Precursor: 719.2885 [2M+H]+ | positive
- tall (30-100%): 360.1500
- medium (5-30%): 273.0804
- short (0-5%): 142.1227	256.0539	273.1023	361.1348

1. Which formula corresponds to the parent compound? C17H21N5O2S
2. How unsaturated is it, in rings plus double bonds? 10
3. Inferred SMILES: N1(C(=O)c2csc(-c3cnccn3)n2)CCC(N2CCOCC2)C1C
4. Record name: 4-[(2R,3R)-2-methyl-1-[2-(pyrazin-2-yl)-1,3-thiazole-4-carbonyl]pyrrolidin-3-yl]morpholine
5. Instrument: Bruker timsTOF Pro 2
6. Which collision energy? 40 eV
7. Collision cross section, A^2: 254.5
